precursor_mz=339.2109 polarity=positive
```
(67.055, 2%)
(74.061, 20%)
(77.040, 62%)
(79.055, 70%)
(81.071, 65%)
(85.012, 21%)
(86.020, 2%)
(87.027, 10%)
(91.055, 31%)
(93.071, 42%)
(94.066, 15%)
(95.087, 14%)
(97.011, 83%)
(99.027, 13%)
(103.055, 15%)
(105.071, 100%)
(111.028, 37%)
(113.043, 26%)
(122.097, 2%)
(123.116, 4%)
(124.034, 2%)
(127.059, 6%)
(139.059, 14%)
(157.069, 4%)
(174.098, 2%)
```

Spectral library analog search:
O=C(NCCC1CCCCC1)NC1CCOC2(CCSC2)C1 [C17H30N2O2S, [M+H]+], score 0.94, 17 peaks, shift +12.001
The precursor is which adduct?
[M+H]+
Possible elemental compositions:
C18H30N2O2S (+2.4 ppm), C16H32FO4P (+4.1 ppm), C14H30N2O7 (-5.0 ppm), C11H27FN8OS (+7.0 ppm); 30 CHNOPSFCl formulas within 10 ppm
Molecular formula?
C18H30N2O2S
Product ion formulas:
111.028 C6H7S+, 105.071 C8H9+, 97.011 C5H5S+, 93.071 C7H9+, 91.055 C7H7+, 81.071 C6H9+, 79.055 C6H7+, 77.040 C6H5+
Report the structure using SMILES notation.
O=C(NC1CCCC(C2CC2)C1)NC1CCOC2(CCSC2)C1
MS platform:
Bruker timsTOF Pro 2
CE:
60 eV
Collision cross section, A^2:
187.3
